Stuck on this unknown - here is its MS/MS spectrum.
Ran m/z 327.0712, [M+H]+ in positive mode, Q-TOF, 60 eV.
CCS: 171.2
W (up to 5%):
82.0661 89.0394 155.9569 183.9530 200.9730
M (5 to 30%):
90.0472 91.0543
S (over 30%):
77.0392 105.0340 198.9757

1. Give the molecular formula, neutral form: C14H19BrN2O2
2. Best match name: (3S,4S)-1-[(3-bromo-4-methoxyphenyl)methyl]-4-methylpyrrolidine-3-carboxamide
3. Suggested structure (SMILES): COc1ccc(CN2CC(C)C(C(N)=O)C2)cc1Br
